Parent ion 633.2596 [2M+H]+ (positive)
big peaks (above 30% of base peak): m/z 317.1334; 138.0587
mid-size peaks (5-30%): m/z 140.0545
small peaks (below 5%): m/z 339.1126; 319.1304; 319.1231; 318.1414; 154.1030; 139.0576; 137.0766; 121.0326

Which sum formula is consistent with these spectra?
C14H21FN2O3S
Annotated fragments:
138.0587 C4H12NO2S+
Output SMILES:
Cc1cc(F)ccc1CCNC(=O)NC(C)CS(C)(=O)=O
Instrument:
Bruker timsTOF Pro 2
Collision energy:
stepped 20/40/60 eV
Collision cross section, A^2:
235.5
